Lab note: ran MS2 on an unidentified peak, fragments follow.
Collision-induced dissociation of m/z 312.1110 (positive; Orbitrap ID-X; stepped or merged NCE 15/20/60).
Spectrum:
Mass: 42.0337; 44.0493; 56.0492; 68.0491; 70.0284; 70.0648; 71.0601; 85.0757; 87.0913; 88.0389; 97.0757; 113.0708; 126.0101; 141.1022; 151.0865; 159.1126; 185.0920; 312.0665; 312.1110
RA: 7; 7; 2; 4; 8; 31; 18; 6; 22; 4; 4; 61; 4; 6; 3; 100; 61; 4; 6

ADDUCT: [M+H]+
FORMULA: C14H18ClN3O3
SMILES: CCOC(=O)N1CCN(C(=O)Nc2cccc(Cl)c2)CC1
